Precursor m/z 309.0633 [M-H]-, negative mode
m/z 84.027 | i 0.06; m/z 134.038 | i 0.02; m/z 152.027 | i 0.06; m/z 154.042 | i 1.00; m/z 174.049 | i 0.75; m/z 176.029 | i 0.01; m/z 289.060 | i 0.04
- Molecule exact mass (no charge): 310.0700
- Possible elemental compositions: C9H15ClF4N2O3 (-0.5 ppm), C13H12F2N4OS (+1.9 ppm), C17H17Cl2F (+4.7 ppm), C10H18F4O2S2 (+6.9 ppm); 64 CHNOPSFCl formulas within 10 ppm
- Chemical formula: C13H12F2N4OS
- Give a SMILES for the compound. O=C(Nc1nc(-c2ccccc2)ns1)N1CCC(F)(F)C1
- Instrument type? Bruker timsTOF Pro 2
- CE: 40 eV
- Collision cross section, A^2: 170.7
